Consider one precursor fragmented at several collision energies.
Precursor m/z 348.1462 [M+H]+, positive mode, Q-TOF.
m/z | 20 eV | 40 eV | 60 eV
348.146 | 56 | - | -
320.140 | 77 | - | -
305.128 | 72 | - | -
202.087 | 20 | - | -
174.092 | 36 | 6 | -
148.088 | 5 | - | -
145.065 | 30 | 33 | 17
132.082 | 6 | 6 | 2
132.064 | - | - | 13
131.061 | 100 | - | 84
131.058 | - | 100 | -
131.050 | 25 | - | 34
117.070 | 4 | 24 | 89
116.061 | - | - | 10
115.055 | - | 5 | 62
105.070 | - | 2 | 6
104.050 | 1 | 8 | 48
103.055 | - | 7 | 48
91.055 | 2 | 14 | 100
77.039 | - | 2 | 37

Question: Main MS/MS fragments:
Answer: 202.087 C12H12NO2+, 174.092 C11H12NO+, 145.065 C10H9O+, 131.050 C9H7O+, 117.070 C9H9+, 115.055 C9H7+, 103.055 C8H7+, 91.055 C7H7+
Question: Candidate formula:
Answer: C19H17N5O2
Question: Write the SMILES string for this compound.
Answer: O=C1CC(C)(c2ccccc2)C(=O)N1Cc1nnnn1-c1ccccc1
